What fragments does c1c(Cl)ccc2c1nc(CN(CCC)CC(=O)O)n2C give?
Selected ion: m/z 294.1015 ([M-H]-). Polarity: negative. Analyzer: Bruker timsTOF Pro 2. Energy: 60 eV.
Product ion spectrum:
strong (>30%): 164.0143 176.0003
medium (5-30%): 151.0098 110.9998
weak (<5%): 192.0315 [C9H7ClN3-] 151.0038
